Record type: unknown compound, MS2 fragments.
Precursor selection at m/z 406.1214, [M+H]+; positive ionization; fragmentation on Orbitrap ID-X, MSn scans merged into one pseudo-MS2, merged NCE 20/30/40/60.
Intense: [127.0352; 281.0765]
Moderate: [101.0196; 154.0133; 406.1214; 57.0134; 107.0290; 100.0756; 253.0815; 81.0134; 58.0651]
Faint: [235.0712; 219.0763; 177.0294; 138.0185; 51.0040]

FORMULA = C19H17F2N3O5
CLASS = Pyridinecarboxylic acids and derivatives
SMILES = CC1COC2Cn3cc(C(=O)NCc4ccc(F)cc4F)c(=O)c(O)c3C(=O)N12
NAME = Cabotegravir
